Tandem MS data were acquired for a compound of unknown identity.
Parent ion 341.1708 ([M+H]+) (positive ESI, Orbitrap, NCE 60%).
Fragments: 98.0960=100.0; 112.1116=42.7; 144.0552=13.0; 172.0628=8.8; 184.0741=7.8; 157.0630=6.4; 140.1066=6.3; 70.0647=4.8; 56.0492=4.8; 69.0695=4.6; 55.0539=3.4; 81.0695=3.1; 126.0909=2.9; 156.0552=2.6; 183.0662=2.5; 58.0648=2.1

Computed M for [M+H]+: 341.1708 - 1.0073 = 340.1635
5 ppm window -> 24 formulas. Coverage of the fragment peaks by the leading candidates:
C12H20F4N6O +0.2 ppm, 92%
C12H21ClN10 -1.2 ppm, 90%
C10H25N6O5P +3.3 ppm, 88%
C15H19F3N6 +3.5 ppm, 91%
C17H20N6O2 -3.7 ppm, 100%
Most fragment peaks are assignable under C17H20N6O2, so it is kept (-3.7 ppm, RDBE 11).
Identify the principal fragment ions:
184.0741 C10H8N4+, loss of C7H13N2O2
157.0630 C9H7N3+, loss of C8H14N3O2
144.0552 C8H6N3+, loss of C9H15N3O2
140.1066 C8H14NO+, loss of C9H7N5O
112.1116 C7H14N+, loss of C10H7N5O2
98.0960 C6H12N+, loss of C11H9N5O2
70.0647 C4H8N+, loss of C13H13N5O2
Fragment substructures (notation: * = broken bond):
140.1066 *CC(=O)N1CCCC(C)C1
98.0960 *N1CCCC(C)C1
Confirmed: CC1CCCN(C(=O)Cn2c(-c3nonc3N)nc3ccccc32)C1 (C17H20N6O2).
